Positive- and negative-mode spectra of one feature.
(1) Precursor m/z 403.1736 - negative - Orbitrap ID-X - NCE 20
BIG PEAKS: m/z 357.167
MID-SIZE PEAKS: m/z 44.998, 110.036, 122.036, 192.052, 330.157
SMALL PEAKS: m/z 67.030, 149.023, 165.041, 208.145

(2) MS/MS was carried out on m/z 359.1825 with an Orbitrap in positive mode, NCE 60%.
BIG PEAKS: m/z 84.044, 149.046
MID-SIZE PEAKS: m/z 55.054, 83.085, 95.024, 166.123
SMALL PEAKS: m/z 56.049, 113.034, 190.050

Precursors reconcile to 358.1754 from 403.1736 as [M+HCOO]-; 358.1752 from 359.1825 as [M+H]+.
Formula	C17H22N6O3
Fragments	from the [M+H]+ precursor, 166.123 C10H16NO+; 149.046 C6H5N4O+; 84.044 C4H6NO+; 83.085 C6H11+; 55.054 C4H7+
Smiles	O=C(Cn1ncn2nccc2c1=O)NC1CC(=O)N(C2CCCCC2)C1
